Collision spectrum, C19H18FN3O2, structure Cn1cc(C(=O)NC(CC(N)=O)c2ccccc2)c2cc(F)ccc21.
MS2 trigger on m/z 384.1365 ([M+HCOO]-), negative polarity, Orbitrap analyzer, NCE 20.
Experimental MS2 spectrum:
SHORT [≤ 5 %]	58.0293 [C2H4NO-]
MEDIUM [5–30 %]	44.9977 / 191.0619 / 146.0605 [C9H8NO-]
TALL [> 30 %]	338.1306 [C19H17FN3O2-]
